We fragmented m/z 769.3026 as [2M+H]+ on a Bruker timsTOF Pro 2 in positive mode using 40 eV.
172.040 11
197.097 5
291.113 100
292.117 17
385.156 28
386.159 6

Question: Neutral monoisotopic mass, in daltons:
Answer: 384.1474
Question: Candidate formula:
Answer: C24H20N2O3
Question: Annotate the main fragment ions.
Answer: 385.156 C24H21N2O3+, 291.113 C18H15N2O2+, 197.097 C14H13O+, 172.040 C10H6NO2+
Question: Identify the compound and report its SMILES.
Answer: O=C(NCc1ccc(COc2ccccc2)cc1)c1c[nH]c(=O)c2ccccc12
